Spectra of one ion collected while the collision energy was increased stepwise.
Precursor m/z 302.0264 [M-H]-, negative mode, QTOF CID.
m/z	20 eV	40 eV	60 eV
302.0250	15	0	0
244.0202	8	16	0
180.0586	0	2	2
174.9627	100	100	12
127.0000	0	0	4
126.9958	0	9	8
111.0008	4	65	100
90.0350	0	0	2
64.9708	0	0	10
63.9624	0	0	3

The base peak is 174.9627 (C6H4ClO2S-) when the collision energy is low and 111.0008 (C6H4Cl-) when it is high.
FORMULA	C12H14ClNO4S
SMILES	O=C(O)CN(CC1CC1)S(=O)(=O)c1cccc(Cl)c1
NAME	2-[N-(cyclopropylmethyl)-3-chlorobenzenesulfonamido]acetic acid
